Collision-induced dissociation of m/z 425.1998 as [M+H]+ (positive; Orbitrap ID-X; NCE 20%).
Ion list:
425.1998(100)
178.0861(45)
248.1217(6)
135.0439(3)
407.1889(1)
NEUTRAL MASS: 424.1933
PRECURSOR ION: C23H29N4O2S+
FRAGMENTS: 248.1217 C13H18N3S+, 178.0861 C10H12NO2+, 135.0439 C8H7O2+
DIAGNOSTIC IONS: 135.0439 = methylenedioxybenzyl or methoxybenzoyl
FORMULA: C23H28N4O2S
RDBE: 12
GROUPS: amide; methoxy; tertiary amine; aniline nitrogen; benzene ring; piperazine; thiazole
SMILES: COc1ccc(C(=O)NCCN2CCN(c3nc4c(C)c(C)ccc4s3)CC2)cc1
